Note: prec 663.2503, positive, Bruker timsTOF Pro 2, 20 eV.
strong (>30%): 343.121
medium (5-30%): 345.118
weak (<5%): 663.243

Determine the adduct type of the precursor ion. [2M+Na]+
What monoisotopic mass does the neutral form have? 320.1307
State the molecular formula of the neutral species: C15H20N4O2S
